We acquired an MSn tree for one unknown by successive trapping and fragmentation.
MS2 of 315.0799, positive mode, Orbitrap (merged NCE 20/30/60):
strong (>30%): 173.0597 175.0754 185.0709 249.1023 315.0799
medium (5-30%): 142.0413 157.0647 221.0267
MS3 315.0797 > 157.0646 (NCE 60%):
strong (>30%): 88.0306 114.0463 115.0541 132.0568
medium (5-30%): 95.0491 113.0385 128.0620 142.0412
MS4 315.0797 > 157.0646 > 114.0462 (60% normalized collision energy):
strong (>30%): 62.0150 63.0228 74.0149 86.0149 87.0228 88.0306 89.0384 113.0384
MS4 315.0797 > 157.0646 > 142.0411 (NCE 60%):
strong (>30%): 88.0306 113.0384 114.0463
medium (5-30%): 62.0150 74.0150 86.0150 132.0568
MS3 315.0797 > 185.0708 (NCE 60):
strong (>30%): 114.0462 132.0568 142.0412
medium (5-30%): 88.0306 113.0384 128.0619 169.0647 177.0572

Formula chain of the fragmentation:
C16H15N2O3S+ -(C5H6N2O2S)-> C11H9O+ -(C2H3O)-> C9H6+
C16H15N2O3S+ -(C5H6N2O2S)-> C11H9O+ -(CH3)-> C10H6O+
What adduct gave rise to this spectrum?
[M+H]+
Predicted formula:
C16H14N2O3S
2D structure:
c1(NS(=O)(=O)c2ccc3cc(OC)ccc3c2)ccccn1
